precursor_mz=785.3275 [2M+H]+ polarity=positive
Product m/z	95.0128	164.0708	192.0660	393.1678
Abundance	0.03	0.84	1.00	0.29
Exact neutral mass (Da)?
392.1597
What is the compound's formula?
C20H20N6O3
Can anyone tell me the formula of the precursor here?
C40H41N12O6+
Which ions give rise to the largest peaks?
393.1678 C20H21N6O3+; 192.0660 C10H10NO3+; 164.0708 C9H10NO2+
What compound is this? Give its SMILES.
O=C(Nc1cccc(-c2nnnn2C2CC2)c1)C1CCCN1C(=O)c1ccco1
Instrument:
Bruker timsTOF Pro 2
CE:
40 eV
CCS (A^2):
274.3
